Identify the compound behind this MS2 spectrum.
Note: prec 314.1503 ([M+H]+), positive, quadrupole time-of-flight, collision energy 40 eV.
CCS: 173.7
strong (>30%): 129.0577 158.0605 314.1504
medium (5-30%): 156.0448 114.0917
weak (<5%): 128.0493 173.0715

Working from [M+H]+: M = 314.1503 - 1.0073 = 313.1430 Da.
Taking C17H19N3O3 from the 35 candidates at 10 ppm (+1.2 ppm error, RDBE 10).
Fragment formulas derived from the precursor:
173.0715 C10H9N2O+, loss of C7H11NO2
158.0605 C10H8NO+, loss of C7H12N2O2
156.0448 C10H6NO+, loss of C7H14N2O2
129.0577 C9H7N+, loss of C8H13N2O3
128.0493 C9H6N+, loss of C8H14N2O3
114.0917 C6H12NO+, loss of C11H8N2O2
Interpreted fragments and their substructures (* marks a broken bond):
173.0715 *N(*)C(=O)c1cccc2cnccc12
158.0605 *C(=O)c1cccc2cnccc12
156.0448 *C(=O)c1cccc2cnccc12
129.0577 *c1cccc2cnccc12
The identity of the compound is COCC1(C(N)=O)CCCN1C(=O)c1cccc2cnccc12, formula C17H19N3O3.
